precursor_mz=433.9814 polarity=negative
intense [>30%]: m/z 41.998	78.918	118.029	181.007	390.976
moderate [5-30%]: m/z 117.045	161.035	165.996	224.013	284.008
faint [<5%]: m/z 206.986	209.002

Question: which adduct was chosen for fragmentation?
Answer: [M-H]-
Question: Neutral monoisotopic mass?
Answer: 434.9888
Question: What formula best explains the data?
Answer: C17H14BrN3O4S
Question: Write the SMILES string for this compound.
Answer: Cc1cc(Br)ccc1CC(=O)NS(=O)(=O)c1cccc(-c2nnco2)c1
Question: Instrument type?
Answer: Orbitrap ID-X
Question: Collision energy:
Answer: NCE 45
